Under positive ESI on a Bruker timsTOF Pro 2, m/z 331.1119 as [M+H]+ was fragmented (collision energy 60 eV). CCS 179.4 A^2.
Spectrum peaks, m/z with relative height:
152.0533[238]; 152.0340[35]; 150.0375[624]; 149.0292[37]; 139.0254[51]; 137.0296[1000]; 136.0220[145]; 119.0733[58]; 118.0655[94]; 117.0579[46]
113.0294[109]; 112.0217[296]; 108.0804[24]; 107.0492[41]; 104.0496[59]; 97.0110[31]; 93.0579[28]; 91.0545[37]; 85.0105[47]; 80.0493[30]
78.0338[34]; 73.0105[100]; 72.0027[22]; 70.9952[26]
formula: C17H18N2O3S
groups: carboxylic acid; amide; benzene ring; thiazole
smiles: Cc1cnc(C(NC(=O)Cc2ccc(C(=O)O)cc2)C2CC2)s1
